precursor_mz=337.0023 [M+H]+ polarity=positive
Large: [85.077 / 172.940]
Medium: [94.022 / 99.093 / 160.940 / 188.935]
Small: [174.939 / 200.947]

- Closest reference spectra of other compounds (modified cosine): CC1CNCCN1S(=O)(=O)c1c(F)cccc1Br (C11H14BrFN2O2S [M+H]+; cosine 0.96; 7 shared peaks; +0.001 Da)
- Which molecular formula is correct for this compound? C11H14BrFN2O2S
- 2D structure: O=S(=O)(c1ccc(F)cc1Br)N1CCNCC1C
- Instrument: Bruker timsTOF Pro 2
- CE: 60 eV
- Collision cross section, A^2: 160.3
